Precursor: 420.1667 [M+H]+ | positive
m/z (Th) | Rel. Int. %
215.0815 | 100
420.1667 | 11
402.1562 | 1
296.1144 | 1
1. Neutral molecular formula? C22H21N5O4
2. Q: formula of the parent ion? C22H22N5O4+
3. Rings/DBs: 15
4. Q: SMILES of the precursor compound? CC(C)c1nc(-c2ccc(C(=O)NCc3noc(COc4ccccc4)n3)cc2)no1
5. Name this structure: N-{[5-(PHENOXYMETHYL)-1,2,4-OXADIAZOL-3-YL]METHYL}-4-[5-(PROPAN-2-YL)-1,2,4-OXADIAZOL-3-YL]BENZAMIDE
6. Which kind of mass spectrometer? Orbitrap ID-X
7. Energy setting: NCE 15
